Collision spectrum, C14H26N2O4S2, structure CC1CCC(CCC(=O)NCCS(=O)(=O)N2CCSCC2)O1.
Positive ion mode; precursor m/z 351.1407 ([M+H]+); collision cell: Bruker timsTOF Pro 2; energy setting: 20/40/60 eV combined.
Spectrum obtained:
[
1) 81.0709  18
2) 95.0865  21
3) 104.0537  12
4) 123.0813  20
5) 141.0917  23
6) 230.0855  11
7) 248.0956  100
8) 351.1414  33
]
